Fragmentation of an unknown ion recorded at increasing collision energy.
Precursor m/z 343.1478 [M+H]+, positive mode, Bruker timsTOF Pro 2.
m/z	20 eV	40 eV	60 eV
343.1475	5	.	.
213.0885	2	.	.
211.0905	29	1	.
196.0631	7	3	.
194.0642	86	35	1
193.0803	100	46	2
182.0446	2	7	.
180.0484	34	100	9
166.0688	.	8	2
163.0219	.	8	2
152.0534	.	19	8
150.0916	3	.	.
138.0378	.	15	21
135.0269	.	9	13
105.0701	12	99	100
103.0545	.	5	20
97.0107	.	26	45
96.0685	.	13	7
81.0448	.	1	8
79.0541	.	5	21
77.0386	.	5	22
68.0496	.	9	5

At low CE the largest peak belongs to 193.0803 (C10H13N2S+); by high CE, 105.0701 (C8H9+) is largest.
Formula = C19H22N2O2S
Name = N-[1-methyl-6-oxo-2-(thiophen-2-yl)piperidin-3-yl]-2-phenylpropanamide
Smiles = CC(C(=O)NC1CCC(=O)N(C)C1c1cccs1)c1ccccc1
